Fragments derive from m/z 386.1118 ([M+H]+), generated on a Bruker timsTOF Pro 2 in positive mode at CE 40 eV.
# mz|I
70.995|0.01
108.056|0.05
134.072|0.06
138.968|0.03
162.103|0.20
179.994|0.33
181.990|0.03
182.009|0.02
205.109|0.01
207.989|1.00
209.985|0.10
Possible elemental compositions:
C14H22ClF2N3O3S (+1.8 ppm), C18H19N5OS2 (+3.7 ppm), C15H21ClN5O3P (-6.6 ppm); 148 CHNOPSFCl formulas within 10 ppm
Which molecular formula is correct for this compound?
C18H19N5OS2
Any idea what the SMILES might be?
Cc1nc(-c2ccsc2)sc1C(=O)NC1CCCN(c2ncccn2)C1
